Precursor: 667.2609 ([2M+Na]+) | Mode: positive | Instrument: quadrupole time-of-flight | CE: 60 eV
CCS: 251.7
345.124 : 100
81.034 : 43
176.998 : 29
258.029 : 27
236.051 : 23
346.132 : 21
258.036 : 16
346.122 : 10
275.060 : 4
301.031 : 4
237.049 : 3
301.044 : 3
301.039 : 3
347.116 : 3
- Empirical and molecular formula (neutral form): C16H22N2O3S
- Best-matching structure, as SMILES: CCN1CCN(C(=O)CC2CCS(=O)(=O)C2)c2ccccc21
